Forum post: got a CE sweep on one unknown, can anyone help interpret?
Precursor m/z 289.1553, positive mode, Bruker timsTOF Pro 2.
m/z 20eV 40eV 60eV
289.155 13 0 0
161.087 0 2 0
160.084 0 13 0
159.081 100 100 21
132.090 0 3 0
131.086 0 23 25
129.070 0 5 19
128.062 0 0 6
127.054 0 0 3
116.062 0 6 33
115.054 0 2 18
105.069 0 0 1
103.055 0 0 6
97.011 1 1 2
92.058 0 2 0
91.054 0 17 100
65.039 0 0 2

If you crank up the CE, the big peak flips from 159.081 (C11H11O+) to 91.054 (C7H7+).
Determine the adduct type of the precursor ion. [M+H]+
Provide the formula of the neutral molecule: C16H20N2O3
Can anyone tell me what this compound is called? 4-(5,6,7,8-tetrahydronaphthalene-2-carbonyl)morpholine-2-carboxamide
Structure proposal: c1cc(C(=O)N2CCOC(C(N)=O)C2)cc2c1CCCC2
